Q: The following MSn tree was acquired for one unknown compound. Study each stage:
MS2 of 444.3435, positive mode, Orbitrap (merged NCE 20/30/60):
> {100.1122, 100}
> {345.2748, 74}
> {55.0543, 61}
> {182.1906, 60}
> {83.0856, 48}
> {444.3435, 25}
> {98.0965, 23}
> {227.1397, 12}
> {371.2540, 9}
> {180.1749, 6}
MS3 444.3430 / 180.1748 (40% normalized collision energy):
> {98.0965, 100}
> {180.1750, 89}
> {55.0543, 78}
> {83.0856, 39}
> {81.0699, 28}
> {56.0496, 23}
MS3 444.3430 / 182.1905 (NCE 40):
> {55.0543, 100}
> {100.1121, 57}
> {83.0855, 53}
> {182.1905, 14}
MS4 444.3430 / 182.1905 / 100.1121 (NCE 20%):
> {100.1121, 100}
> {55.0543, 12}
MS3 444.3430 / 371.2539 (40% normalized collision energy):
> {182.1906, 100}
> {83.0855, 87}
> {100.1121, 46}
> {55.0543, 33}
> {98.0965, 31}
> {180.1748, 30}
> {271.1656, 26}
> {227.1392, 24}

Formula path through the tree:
C23H46N3O5+, minus C11H24N2O5 gives C12H22N+
C23H46N3O5+, minus C11H22N2O5 gives C12H24N+, minus C6H10 gives C6H14N+
C23H46N3O5+, minus C4H11N gives C19H35N2O5+
Adduct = [M+H]+
Formula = C23H45N3O5
Smiles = CC(C)(C)NC(=O)N(CCCCCCN1CC(O)C(O)C(O)C1CO)C1CCCCC1
